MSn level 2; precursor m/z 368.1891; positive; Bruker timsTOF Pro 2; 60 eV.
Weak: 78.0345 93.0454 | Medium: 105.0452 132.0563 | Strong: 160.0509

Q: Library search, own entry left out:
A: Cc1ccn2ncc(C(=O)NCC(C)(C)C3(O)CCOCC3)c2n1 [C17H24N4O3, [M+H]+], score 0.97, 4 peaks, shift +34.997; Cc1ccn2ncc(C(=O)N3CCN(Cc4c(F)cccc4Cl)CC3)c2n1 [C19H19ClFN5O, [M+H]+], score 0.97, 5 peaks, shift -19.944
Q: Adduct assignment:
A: [M+H]+
Q: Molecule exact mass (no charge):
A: 367.1808
Q: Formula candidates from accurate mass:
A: C12H29N7O2S2 (-1.6 ppm), C20H22FN5O (+2.7 ppm), C13H30N5O3PS (+3.1 ppm), C11H26ClN9O3 (-7.9 ppm), C14H27ClFN5O3 (+8.7 ppm); 47 CHNOPSFCl formulas within 10 ppm
Q: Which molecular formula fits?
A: C20H22FN5O
Q: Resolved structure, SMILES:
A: Cc1ccn2ncc(C(=O)N3CCN(Cc4ccc(F)cc4)CC3C)c2n1
Q: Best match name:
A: 4-[(4-fluorophenyl)methyl]-2-methyl-1-{5-methylpyrazolo[1,5-a]pyrimidine-3-carbonyl}piperazine
